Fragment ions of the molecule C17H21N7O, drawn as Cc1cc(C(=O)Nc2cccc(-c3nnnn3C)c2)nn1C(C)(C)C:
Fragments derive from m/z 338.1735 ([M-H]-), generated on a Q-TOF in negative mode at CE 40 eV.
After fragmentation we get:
238.074 ... 100
158.036 ... 49
225.079 ... 43
254.106 ... 28
281.142 ... 19
170.072 ... 16
81.045 ... 14
294.136 ... 13
